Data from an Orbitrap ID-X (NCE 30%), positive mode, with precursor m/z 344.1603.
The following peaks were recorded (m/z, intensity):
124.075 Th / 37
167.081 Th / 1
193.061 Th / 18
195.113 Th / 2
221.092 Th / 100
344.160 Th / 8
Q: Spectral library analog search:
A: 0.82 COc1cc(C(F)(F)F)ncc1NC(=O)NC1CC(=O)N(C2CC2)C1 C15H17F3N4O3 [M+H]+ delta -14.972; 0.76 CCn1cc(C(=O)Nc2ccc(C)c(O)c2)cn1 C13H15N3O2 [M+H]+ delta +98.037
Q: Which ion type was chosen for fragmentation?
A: [M+H]+
Q: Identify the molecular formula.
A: C18H21N3O4
Q: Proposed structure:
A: CCOC(=O)c1cc(NC(=O)Nc2cccc(OC)c2)c(C)nc1C
